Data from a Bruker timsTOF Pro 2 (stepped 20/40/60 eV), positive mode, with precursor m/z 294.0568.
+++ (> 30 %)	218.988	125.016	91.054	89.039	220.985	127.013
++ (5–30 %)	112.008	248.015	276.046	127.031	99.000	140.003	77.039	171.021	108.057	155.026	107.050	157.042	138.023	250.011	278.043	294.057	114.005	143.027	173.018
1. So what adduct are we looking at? [M+H]+
2. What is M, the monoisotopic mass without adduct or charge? 293.0489
3. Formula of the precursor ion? C11H17ClNO4S+
4. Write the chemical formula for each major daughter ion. 248.015 C9H11ClNO3S+; 218.988 C8H8ClO3S+; 125.016 C7H6Cl+; 91.054 C7H7+; 89.039 C7H5+
5. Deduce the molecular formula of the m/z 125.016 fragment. C7H6Cl+
6. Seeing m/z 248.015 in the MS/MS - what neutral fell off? C2H6O
7. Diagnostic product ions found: 125.016 = chlorobenzyl; 77.039 = phenyl
8. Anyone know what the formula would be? C11H16ClNO4S
9. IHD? 4
10. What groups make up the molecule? alcohol; methoxy; sulfonamide; benzene ring; aryl chloride
11. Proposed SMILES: COc1cc(C)c(Cl)cc1S(=O)(=O)NCCCO
